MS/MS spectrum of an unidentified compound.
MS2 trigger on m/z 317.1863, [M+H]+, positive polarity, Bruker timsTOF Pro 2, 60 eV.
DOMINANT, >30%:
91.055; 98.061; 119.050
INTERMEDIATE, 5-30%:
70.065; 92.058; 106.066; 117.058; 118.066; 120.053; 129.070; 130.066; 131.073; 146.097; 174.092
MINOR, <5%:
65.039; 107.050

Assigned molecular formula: C18H24N2O3
Any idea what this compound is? 1-{[3-(2-methyl-1,4-oxazepane-4-carbonyl)phenyl]methyl}pyrrolidin-2-one
Resolved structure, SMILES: C1COC(C)CN(C(=O)c2cccc(CN3CCCC3=O)c2)C1
